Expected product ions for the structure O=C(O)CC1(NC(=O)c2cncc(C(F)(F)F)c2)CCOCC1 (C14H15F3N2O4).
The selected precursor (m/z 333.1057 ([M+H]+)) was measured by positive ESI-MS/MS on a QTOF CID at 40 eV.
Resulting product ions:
| m/z | rel. int. | ion |
|---|---|---|
| 191.044 | 100 | C7H6F3N2O+ |
| 148.038 | 20 | C6H5F3N+ |
| 174.017 | 8 | C7H3F3NO+ |
| 146.022 | 4 | C6H3F3N+ |
| 273.086 | 4 | C14H13N2O4+ |
| 164.033 | 3 |  |
| 226.048 | 2 | C11H7F3NO+ |
| 333.107 | 2 | C14H16F3N2O4+ |
| 217.023 | 2 |  |
